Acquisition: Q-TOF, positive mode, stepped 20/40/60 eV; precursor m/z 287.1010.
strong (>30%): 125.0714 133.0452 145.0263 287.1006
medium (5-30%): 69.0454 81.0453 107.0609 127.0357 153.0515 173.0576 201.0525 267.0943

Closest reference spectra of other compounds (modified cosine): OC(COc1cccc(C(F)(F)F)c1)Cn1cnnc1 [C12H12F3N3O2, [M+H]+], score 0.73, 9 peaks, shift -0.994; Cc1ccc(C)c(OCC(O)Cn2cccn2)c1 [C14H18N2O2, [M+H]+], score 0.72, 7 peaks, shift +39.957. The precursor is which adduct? [M+H]+. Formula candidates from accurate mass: C15H17ClF2O (+0.4 ppm), C9H19ClN2O6 (+2.0 ppm), C13H13F3N2O2 (+2.8 ppm), C9H20Cl2N4O2 (-9.1 ppm); 39 CHNOPSFCl formulas within 10 ppm. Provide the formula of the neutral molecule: C13H13F3N2O2. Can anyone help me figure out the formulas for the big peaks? 201.0525 C10H8F3O+; 153.0515 C9H7F2+; 145.0263 C7H4F3+; 125.0714 C6H9N2O+; 81.0453 C4H5N2+. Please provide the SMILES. OC(COc1cccc(C(F)(F)F)c1)Cn1cccn1. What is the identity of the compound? 1-(1H-pyrazol-1-yl)-3-[3-(trifluoromethyl)phenoxy]propan-2-ol.
